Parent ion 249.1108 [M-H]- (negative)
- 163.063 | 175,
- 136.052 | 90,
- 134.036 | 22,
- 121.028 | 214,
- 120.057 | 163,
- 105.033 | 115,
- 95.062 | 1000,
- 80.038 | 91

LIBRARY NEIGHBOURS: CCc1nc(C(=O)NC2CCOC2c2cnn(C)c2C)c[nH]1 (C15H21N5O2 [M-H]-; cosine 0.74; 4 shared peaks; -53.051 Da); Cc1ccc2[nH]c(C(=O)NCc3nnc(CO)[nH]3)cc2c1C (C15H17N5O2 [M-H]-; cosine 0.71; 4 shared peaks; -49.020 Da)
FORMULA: C10H14N6O2
FRAGMENTS: 163.063 C7H7N4O-; 95.062 C5H7N2-; 80.038 C4H4N2-
SMILES: c1(-c2nc(C(C)NC(N)=O)no2)cc(CC)[nH]n1
INSTRUMENT: Bruker timsTOF Pro 2
COLLISION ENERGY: 40 eV
CCS: 162.4
